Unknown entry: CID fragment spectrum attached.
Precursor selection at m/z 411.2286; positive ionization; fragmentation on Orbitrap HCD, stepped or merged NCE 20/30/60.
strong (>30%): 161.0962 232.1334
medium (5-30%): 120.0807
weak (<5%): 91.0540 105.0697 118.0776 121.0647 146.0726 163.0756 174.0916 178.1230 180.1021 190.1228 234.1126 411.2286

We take [M+H]+, so the intact neutral weighs 411.2286 - 1.0073 = 410.2213 Da.
There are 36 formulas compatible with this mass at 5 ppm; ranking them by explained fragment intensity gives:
C17H30N8O2S +0.2 ppm, 100%
C21H31FN2O5 -0.9 ppm, 100%
C24H30N2O4 +1.9 ppm, 100%
C19H31ClN6O2 +4.0 ppm, 100%
Rather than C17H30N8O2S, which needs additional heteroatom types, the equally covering C24H30N2O4 is selected (+1.9 ppm, RDBE 11).
Interpretation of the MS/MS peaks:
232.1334 C14H18NO2+, loss of C10H13NO2
180.1021 C10H14NO2+, loss of C14H17NO2
161.0962 C11H13O+, loss of C13H18N2O3
146.0726 C10H10O+, loss of C14H21N2O3
120.0807 C8H10N+, loss of C16H21NO4; phenylalanine immonium
Assign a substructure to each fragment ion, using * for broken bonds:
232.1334 *C(=O)CCNC(=O)c1ccc(C(C)(C)C)cc1
180.1021 *NC(Cc1ccccc1)C(=O)OC
161.0962 *C(=O)c1ccc(C(C)(C)C)cc1
120.0807 *NC(*)Cc1ccccc1
Solution: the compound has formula C24H30N2O4 and SMILES COC(=O)C(Cc1ccccc1)NC(=O)CCNC(=O)c1ccc(C(C)(C)C)cc1.
